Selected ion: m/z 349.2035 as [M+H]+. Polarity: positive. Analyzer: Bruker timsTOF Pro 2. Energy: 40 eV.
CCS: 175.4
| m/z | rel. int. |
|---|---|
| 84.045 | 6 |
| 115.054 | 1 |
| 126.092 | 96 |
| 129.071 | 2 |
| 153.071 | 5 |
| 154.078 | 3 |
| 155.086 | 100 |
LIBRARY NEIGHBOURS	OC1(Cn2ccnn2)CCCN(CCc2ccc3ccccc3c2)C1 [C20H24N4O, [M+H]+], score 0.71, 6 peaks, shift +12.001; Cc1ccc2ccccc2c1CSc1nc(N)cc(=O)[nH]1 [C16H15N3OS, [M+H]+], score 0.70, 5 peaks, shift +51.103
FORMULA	C21H24N4O
GROUPS	amide, benzene ring
SMILES	CC(c1ccc2ccccc2c1)N(C(=O)CCCn1cncn1)C1CC1
